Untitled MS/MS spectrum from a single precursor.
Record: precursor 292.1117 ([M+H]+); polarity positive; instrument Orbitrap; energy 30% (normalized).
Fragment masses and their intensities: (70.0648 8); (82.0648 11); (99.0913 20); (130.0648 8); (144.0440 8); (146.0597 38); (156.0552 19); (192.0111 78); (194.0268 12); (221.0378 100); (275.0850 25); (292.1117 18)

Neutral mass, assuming [M+H]+: 292.1117 - 1.0073 = 291.1044 Da.
Note: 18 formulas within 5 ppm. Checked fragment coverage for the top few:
C6H19ClFN7OS 0.0 ppm, 77%
C8H16F3N3O5 +0.7 ppm, 74%
C14H17N3O2S +0.9 ppm, 100%
Fragments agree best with C14H17N3O2S, which has 8 rings plus double bonds and a +0.9 ppm error.
Given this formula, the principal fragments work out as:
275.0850 C14H15N2O2S+, loss of ammonia (H3N)
221.0378 C10H9N2O2S+, loss of C4H9N
194.0268 C9H8NO2S+, loss of C5H10N2
192.0111 C9H6NO2S+, loss of C5H12N2
130.0648 C9H8N+, loss of C5H10N2O2S
99.0913 C5H11N2+, loss of C9H7NO2S
82.0648 C5H8N+, loss of C9H10N2O2S
70.0648 C4H8N+, loss of C10H10N2O2S
Pieces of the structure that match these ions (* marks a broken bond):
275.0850 *C1CCN(S(=O)(=O)c2cccc3cnccc23)CC1
194.0268 *S(=O)(=O)c1cccc2cnccc12
192.0111 *S(=O)(=O)c1cccc2cnccc12
130.0648 *c1cccc2cnccc12
Verdict: c12ccncc1cccc2S(=O)(=O)N1CCC(N)CC1 (formula C14H17N3O2S).
